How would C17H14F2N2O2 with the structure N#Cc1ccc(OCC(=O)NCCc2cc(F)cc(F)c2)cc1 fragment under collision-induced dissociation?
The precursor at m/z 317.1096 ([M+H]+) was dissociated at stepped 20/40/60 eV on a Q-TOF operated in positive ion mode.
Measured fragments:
+++, >30%: 141.051 [C8H7F2+], 102.034 [C7H4N+], 317.110 [C17H15F2N2O2+], 170.078 [C9H10F2N+], 132.045 [C8H6NO+], 101.039 [C8H5+], 121.045 [C8H6F+], 140.043 [C8H6F2+]
CCS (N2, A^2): 179.8
